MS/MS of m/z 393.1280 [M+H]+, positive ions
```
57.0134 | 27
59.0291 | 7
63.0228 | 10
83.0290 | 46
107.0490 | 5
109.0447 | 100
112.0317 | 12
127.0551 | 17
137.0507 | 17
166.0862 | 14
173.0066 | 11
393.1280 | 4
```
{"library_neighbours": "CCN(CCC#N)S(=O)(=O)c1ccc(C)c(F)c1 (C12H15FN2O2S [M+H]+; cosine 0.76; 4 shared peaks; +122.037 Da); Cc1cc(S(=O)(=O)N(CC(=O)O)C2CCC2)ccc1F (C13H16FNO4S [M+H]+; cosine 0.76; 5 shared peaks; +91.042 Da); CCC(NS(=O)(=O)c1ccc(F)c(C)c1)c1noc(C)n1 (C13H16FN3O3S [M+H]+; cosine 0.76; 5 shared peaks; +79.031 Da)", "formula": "C19H21FN2O4S", "diagnostic_ions": "109.0447 = fluorobenzyl", "smiles": "Cc1cc(S(=O)(=O)N2CC(Oc3cc(C)n(C4CC4)c(=O)c3)C2)ccc1F", "instrument": "Orbitrap ID-X, MSn scans merged into one pseudo-MS2", "collision_energy": "stepped or merged NCE 20/30/40/45/60"}
